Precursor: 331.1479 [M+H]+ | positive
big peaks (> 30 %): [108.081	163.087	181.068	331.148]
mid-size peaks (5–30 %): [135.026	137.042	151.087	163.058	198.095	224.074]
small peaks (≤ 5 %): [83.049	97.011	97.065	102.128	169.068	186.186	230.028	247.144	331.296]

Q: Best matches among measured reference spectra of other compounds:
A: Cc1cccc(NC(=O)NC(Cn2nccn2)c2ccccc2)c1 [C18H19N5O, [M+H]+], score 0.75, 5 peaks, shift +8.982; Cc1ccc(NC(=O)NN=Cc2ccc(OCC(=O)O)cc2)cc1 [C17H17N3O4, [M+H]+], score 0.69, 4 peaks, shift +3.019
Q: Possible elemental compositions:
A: C11H22N8S2 (-0.8 ppm), C18H22N2O2S (+1.3 ppm), C15H26ClF3S (+3.1 ppm), C9H23ClN6O5 (-3.7 ppm), C17H27ClO2S (-4.3 ppm); 28 CHNOPSFCl formulas within 5 ppm
Q: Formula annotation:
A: C18H22N2O2S
Q: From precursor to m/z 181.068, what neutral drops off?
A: C8H10N2O
Q: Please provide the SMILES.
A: N(CC1(c2cccs2)CCOCC1)C(=O)Nc1ccccc1C
Q: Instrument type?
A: Orbitrap ID-X
Q: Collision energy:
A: NCE 20%
